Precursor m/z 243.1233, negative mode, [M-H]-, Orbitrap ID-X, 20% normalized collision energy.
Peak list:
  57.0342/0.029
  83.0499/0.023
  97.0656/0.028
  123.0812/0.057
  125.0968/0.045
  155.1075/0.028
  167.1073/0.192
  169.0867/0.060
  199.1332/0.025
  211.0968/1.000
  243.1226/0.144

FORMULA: C12H20O5
SMILES: C=C(C(=O)O)C(CCCCC(C)O)C(=O)OC
NAME: 8-hydroxy-3-methoxycarbonyl-2-methylidenenonanoic acid
REPORTED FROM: Apiospora montagnei
